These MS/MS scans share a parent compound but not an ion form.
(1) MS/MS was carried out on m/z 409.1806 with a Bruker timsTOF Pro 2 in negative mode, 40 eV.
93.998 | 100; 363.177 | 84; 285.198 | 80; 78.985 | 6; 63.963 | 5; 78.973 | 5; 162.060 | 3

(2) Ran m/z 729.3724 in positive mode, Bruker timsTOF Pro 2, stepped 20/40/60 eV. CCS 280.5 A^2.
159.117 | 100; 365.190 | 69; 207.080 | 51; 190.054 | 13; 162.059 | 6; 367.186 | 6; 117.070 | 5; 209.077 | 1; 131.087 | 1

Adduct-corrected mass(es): 364.1824 from 409.1806 as [M+HCOO]-; 364.1826 from 729.3724 as [2M+H]+.
- Molecular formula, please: C19H28N2O3S
- List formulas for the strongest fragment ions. from the [M+HCOO]- precursor, 363.177 C19H27N2O3S-; 285.198 C18H25N2O-; 93.998 CH4NO2S-; 78.985 CH3O2S-; 63.963 O2S-
- SMILES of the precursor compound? CC1(C)CCC(NC(=O)C2CCN(S(C)(=O)=O)CC2)c2ccccc21
- Can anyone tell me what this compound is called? N-(4,4-dimethyl-1,2,3,4-tetrahydronaphthalen-1-yl)-1-methanesulfonylpiperidine-4-carboxamide
